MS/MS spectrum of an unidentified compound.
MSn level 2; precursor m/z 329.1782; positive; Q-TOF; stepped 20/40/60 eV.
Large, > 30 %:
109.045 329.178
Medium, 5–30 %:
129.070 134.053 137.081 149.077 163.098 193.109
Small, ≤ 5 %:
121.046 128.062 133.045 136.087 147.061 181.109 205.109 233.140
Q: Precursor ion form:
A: [M+H]+
Q: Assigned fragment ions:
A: 205.109 C10H13N4O+, 193.109 C9H13N4O+, 181.109 C8H13N4O+, 163.098 C8H11N4+, 149.077 C10H10F+, 134.053 C9H7F+, 129.070 C10H9+, 109.045 C7H6F+
Q: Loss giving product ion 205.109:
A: C8H9F
Q: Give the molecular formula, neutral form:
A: C18H21FN4O
Q: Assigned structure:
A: Fc1cccc(C2CCCN2c2cc(N3CCOCC3)ncn2)c1
Q: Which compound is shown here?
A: 4-{6-[2-(3-fluorophenyl)pyrrolidin-1-yl]pyrimidin-4-yl}morpholine
